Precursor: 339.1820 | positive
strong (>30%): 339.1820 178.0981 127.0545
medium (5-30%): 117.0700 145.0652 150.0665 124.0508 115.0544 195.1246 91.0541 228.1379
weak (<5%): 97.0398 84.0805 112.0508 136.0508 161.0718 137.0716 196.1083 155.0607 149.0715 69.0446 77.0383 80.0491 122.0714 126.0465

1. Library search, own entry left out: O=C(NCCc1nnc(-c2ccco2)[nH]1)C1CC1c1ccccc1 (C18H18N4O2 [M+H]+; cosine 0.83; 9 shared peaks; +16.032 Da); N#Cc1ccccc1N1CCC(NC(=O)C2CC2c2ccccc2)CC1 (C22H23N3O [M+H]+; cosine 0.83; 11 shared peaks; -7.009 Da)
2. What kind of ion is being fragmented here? [M+H]+
3. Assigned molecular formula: C19H22N4O2
4. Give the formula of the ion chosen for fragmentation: C19H23N4O2+
5. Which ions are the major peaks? 178.0981 C9H12N3O+, 150.0665 C7H8N3O+, 145.0652 C10H9O+, 127.0545 C10H7+, 117.0700 C9H9+
6. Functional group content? amide; benzene ring; piperidine
7. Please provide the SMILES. c1(C2CC2C(=O)NC2CCCN(c3ncc[nH]c3=O)C2)ccccc1
8. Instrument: Bruker timsTOF Pro 2
9. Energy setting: stepped 20/40/60 eV
10. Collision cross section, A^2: 186.3
